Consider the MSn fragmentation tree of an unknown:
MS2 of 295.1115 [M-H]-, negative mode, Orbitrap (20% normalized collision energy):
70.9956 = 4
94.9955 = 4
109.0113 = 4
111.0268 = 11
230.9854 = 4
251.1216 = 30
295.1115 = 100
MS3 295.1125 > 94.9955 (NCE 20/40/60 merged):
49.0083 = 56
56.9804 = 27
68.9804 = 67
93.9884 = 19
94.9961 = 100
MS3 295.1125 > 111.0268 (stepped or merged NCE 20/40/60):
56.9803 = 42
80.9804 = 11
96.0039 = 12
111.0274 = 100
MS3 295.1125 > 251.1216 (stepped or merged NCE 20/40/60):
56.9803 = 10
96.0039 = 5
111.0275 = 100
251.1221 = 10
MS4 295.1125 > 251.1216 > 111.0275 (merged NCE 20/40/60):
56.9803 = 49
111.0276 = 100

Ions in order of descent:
C14H19N2O3S- -(C9H16N2O3)-> C5H3S-
C14H19N2O3S- -(C8H12N2O3)-> C6H7S-
C14H19N2O3S- -(CO2)-> C13H19N2OS- -(C7H12N2O)-> C6H7S-
Question: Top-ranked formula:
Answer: C14H20N2O3S
Question: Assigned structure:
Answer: CCc1ccc(C(=O)N2CCCN(CC(=O)O)CC2)s1
